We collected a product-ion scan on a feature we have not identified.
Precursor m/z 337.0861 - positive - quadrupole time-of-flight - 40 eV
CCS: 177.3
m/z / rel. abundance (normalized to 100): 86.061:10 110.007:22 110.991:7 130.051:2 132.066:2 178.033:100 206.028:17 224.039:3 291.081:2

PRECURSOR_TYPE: [M+H]+. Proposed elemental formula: C15H16N2O5S. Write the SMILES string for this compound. Cc1oc(-c2cccs2)nc1CC(=O)N1CCOCC1C(=O)O. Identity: 4-{2-[5-methyl-2-(thiophen-2-yl)-1,3-oxazol-4-yl]acetyl}morpholine-3-carboxylic acid.
